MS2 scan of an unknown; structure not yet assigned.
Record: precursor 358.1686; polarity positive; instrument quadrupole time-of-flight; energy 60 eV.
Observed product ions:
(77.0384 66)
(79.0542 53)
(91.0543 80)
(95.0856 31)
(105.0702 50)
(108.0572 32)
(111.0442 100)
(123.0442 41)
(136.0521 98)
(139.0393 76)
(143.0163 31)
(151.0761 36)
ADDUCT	[M+H]+
FORMULA	C17H27NO5S
SMILES	c1(S(=O)(=O)N2CC(C)OC(C)C2)cc(OCC)c(C)cc1OCC
NAME	4-(2,5-diethoxy-4-methylbenzenesulfonyl)-2,6-dimethylmorpholine
